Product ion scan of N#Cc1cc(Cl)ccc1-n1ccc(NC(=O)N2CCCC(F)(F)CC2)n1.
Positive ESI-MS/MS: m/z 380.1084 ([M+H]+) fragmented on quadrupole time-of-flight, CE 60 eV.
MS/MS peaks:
# S [above 30% of base peak]
79.055 / 99.061 [C6H8F+] / 77.040
# M [5-30%]
142.067 [C7H9FNO+] / 87.062 [C5H8F+] / 100.058 [C5H7FN+] / 190.018 / 163.007 / 202.018 / 114.072 [C6H9FN+] / 113.041 / 85.046 [C5H6F+]
